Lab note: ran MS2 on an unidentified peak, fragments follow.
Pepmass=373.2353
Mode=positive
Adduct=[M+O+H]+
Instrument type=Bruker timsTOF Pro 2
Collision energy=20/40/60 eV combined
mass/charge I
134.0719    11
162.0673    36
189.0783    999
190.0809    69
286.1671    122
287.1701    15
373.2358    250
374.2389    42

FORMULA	C19H28N6O
SMILES	Cc1nn(C)c(-n2cccn2)c1C(=O)N1CCCC(N2CCCC2)CC1
